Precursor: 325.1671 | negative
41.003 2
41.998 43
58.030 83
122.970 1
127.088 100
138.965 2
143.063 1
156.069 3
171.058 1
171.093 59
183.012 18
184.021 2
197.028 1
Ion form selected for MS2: [M-H]-. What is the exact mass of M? 326.1743. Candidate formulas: C18H22N4O2 (+0.3 ppm), C18H30OS2 (+1.7 ppm), C15H31FO2S2 (-1.8 ppm), C11H22N10S (-1.8 ppm), C15H26ClF3N2 (+2.2 ppm); 16 CHNOPSFCl formulas within 5 ppm. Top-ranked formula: C18H22N4O2. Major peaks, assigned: 171.093 C11H11N2-, 156.069 C10H8N2-, 127.088 C6H11N2O-, 58.030 C2H4NO-, 41.998 CNO-. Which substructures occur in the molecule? amide, urea, benzene ring, pyridine, piperidine. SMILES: CCc1cc(NC(=O)N2CCCC(C(N)=O)C2)c2ccccc2n1. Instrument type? Orbitrap ID-X. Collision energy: 60% (normalized).
